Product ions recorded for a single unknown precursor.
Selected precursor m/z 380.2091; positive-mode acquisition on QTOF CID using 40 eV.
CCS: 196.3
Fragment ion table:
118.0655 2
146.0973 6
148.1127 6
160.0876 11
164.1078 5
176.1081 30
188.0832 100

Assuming [M+H]+, what neutral mass results? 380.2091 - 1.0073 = 379.2018 Da.
Elemental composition C21H25N5O2 (+2.6 ppm, RDBE 12), picked from 43 formulas within 10 ppm.
Fragments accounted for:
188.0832 C10H10N3O+, loss of C11H16N2O
176.1081 C11H14NO+, loss of C10H12N4O
164.1078 C10H14NO+, loss of C11H12N4O
160.0876 C9H10N3+, loss of C12H16N2O2
148.1127 C10H14N+, loss of C11H12N4O2
146.0973 C10H12N+, loss of C11H14N4O2
This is 1,3,6-trimethyl-N-{[2-(morpholin-4-yl)phenyl]methyl}-1H-pyrazolo[3,4-b]pyridine-5-carboxamide (C21H25N5O2): Cc1nc2c(cc1C(=O)NCc1ccccc1N1CCOCC1)c(C)nn2C
